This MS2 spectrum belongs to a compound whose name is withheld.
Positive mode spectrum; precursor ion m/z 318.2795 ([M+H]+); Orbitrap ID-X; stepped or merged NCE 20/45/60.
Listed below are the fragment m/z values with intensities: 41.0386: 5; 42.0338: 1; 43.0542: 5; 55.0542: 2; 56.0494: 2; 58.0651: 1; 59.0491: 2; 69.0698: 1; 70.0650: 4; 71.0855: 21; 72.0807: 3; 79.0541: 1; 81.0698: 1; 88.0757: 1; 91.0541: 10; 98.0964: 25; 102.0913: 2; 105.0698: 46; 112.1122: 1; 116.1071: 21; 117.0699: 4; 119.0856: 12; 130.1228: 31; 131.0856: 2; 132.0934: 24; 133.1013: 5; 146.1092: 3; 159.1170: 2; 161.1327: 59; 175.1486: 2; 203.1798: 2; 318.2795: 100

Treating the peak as [M+H]+ leaves a neutral of 318.2795 - 1.0073 = 317.2722 Da.
Candidates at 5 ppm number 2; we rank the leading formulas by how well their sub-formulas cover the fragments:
C21H35NO +1.1 ppm, 100%
C18H36FNO2 -2.5 ppm, 43%
With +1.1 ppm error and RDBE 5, C21H35NO fits the fragments better than the alternatives.
Working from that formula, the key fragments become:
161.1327 C12H17+, loss of C9H19NO
132.0934 C10H12+, loss of C11H24NO
130.1228 C7H16NO+, loss of C14H20
116.1071 C6H14NO+, loss of C15H22
98.0964 C6H12N+, loss of C15H24O
Bond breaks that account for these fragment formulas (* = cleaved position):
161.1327 *Cc1ccc(C(C)(C)CC)cc1
130.1228 *CN1CC(C)OC(C)C1
116.1071 *N1CC(C)OC(C)C1
Into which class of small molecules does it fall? Benzenoids > Benzene and substituted derivatives > Phenylpropanes
Identified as Amorolfine (C21H35NO); SMILES: CCC(C)(C)c1ccc(CC(C)CN2CC(C)OC(C)C2)cc1
